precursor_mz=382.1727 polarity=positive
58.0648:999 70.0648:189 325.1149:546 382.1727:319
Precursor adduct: [M+H]+
Chemical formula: C22H21F2N3O
Formula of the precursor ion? C22H22F2N3O+
Into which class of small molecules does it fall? Diazinanes / Piperazines
Present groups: phenol; tertiary amine; aniline nitrogen; benzene ring; pyridine; piperazine; aryl fluoride
Give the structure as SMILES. c1(F)cc(-c2cnccc2-c2ccc(N3CCN(C)CC3)cc2)cc(F)c1O
MS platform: Orbitrap ID-X
Collision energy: 45% (normalized)
